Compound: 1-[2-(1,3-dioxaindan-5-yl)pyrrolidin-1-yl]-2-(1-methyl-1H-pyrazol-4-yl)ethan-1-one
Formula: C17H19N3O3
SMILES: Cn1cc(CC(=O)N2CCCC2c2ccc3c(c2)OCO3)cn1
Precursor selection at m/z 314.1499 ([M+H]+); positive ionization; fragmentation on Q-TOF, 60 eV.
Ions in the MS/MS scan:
mz,intensity
115.055,999
117.071,837
95.061,671
91.055,541
127.055,120
70.065,97
123.056,78
145.065,67
CCS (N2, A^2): 175.5
